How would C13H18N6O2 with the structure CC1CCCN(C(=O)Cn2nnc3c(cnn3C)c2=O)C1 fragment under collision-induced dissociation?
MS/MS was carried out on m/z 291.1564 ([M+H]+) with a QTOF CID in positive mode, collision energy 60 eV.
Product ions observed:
70.0648 3%
80.0138 14%
81.0214 33%
81.0447 15%
81.0700 5%
82.0292 38%
82.0662 4%
83.0863 8%
84.0814 9%
98.0974 13%
100.1124 22%
107.0250 4%
108.0562 13%
109.0401 100%
112.1124 7%
136.0508 5%
CCS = 165.8
